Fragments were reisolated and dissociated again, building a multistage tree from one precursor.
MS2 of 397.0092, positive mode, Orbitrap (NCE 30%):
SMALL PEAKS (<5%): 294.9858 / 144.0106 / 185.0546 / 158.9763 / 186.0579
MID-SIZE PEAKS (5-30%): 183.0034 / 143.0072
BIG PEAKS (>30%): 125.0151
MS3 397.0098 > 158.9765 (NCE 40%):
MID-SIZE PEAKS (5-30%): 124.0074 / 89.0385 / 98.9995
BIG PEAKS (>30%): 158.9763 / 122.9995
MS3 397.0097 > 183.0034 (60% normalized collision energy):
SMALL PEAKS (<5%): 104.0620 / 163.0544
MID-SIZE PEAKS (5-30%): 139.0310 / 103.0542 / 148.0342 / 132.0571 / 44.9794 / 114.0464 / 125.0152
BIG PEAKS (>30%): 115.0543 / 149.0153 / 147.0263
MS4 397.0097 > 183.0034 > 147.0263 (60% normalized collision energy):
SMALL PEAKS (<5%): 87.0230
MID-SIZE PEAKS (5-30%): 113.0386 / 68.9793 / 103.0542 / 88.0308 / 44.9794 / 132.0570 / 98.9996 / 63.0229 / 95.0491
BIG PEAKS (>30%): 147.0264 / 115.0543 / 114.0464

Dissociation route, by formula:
C18H16Cl3N2S+ -(C11H11ClN2S)-> C7H5Cl2+
C18H16Cl3N2S+ -(C9H8Cl2N2)-> C9H8ClS+ -(ClH)-> C9H7S+
ADDUCT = [M+H]+
FORMULA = C18H15Cl3N2S
CLASS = Benzenoids > Benzene and substituted derivatives > Halobenzenes
SMILES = Clc1ccc(CSC(Cn2ccnc2)c2ccc(Cl)cc2Cl)cc1
NAME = sulconazole
